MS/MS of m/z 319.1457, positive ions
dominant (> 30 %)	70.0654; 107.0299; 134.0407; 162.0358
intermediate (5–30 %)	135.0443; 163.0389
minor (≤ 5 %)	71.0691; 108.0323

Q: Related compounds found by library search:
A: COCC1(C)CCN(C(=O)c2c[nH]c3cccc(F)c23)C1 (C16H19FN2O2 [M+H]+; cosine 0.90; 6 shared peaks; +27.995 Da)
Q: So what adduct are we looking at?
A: [M+H]+
Q: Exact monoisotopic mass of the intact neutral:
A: 318.1380
Q: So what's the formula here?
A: C17H19FN2O3
Q: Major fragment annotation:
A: 162.0358 C9H5FNO+; 134.0407 C8H5FN+; 70.0654 C4H8N+
Q: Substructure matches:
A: ester; amide; benzene ring; indole; pyrrolidine; aryl fluoride
Q: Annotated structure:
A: CCOC(=O)CC1CCCN1C(=O)c1c[nH]c2cc(F)ccc12
Q: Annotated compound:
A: ethyl 2-[1-(6-fluoro-1H-indole-3-carbonyl)pyrrolidin-2-yl]acetate
Q: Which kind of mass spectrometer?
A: Bruker timsTOF Pro 2
Q: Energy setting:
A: 60 eV
Q: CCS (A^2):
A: 175.4
